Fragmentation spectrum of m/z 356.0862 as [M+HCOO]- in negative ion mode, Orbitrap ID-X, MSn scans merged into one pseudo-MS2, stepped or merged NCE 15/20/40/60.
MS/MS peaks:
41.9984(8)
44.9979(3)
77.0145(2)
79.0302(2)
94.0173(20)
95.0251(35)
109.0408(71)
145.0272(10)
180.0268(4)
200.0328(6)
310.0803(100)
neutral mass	311.0882
precursor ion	C15H13F3N3O4-
fragments	310.0803 C14H11F3N3O2-, 109.0408 C5H5N2O-, 95.0251 C4H3N2O-
neutral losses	CH2O2 (formic acid from the adduct) to 310.0803
diagnostic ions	41.9984 = cyanate
formula	C14H12F3N3O2
rdbe	9
groups	amide, methoxy, benzene ring, pyrimidine, trifluoromethyl
name	2-METHOXY-N-{[4-(TRIFLUOROMETHYL)PHENYL]METHYL}PYRIMIDINE-5-CARBOXAMIDE
smiles	COc1ncc(C(=O)NCc2ccc(C(F)(F)F)cc2)cn1
